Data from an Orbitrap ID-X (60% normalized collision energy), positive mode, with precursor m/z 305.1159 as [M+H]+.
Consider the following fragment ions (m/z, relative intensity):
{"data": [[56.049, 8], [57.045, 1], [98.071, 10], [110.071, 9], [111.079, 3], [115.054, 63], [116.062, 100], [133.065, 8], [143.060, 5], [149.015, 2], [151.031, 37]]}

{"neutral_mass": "304.1091", "formula": "C15H17ClN4O", "precursor_ion": "C15H18ClN4O+", "smiles": "Cc1nnc(CNC(=O)C2(c3ccc(Cl)cc3)CC2)n1C"}
